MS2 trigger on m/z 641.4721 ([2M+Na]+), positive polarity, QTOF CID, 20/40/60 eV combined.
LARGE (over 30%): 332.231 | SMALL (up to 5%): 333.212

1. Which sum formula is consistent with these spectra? C17H31N3O2
2. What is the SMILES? CC(=O)NC1CCCN(CC(=O)N(C)C2CCC(C)CC2)C1
3. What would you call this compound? 2-(3-acetamidopiperidin-1-yl)-N-methyl-N-(4-methylcyclohexyl)acetamide
